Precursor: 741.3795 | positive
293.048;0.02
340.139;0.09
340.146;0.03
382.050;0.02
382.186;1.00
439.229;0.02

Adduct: [2M+Na]+
Formula: C18H25N5O3
Fragments: 382.186 C18H25N5NaO3+, 340.139 C15H19N5NaO3+
Smiles: Cc1n[nH]c(C2CCOC2CN(C)C(=O)c2cccnc2OC(C)C)n1
Instrument: Bruker timsTOF Pro 2
Collision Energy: 40 eV
Ccs: 254.6
